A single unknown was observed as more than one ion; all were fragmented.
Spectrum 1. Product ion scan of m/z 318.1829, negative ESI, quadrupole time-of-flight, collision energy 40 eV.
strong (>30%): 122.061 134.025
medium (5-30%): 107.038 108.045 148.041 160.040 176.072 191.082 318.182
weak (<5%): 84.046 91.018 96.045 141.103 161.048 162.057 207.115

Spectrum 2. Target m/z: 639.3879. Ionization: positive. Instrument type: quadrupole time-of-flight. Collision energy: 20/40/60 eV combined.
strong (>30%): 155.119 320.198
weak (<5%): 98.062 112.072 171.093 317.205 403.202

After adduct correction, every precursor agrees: 319.1902 from 318.1829 as [M-H]-; 319.1903 from 639.3879 as [2M+H]+.
FORMULA	C17H25N3O3
FRAGMENTS	from the [M-H]- precursor, 191.082 C10H11N2O2-, 176.072 C10H10NO2-, 134.025 C7H4NO2-, 122.061 C7H8NO-, 107.038 C6H5NO-
SMILES	COc1cccc(NC(=O)CCN(C)C2CCC(=O)N(C)C2)c1
